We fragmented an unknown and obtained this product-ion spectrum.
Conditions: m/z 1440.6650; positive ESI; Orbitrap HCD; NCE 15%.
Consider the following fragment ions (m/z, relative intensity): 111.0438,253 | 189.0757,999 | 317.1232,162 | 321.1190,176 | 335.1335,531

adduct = [M+NH4]+
fragments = 189.0757 C8H13O5+
formula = C66H102O33
rdbe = 16
groups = carboxylic acid; ester; aldehyde; alcohol; glycoside
smiles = CC(=O)OC1C(C)OC(OC(=O)C23CCC(C)(C)CC2C2=CCC4C5(C)CCC(OC6OC(C(=O)O)C(O)C(O)C6OC6OC(CO)C(O)C(O)C6O)C(C)(C=O)C5CCC4(C)C2(C)CC3O)C(OC2OC(C)C(OC3OCC(O)C(O)C3O)C(O)C2O)C1OC1OC(CO)C(O)C1O
main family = Caryophyllaceae
